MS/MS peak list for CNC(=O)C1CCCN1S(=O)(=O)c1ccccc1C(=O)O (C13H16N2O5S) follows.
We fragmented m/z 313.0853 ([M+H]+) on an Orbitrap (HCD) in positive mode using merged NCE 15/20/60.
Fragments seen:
m/z 53.039|0.19,58.029|0.08,65.038|0.12,70.065|1.00,81.033|0.30,93.033|0.04,111.044|0.04,112.076|0.09,121.028|0.22,121.039|0.05,129.102|0.03,134.060|0.06,168.995|0.04,184.007|0.05,184.991|0.09,196.006|0.04,198.022|0.16,254.048|0.07,295.075|0.48,313.086|0.03.
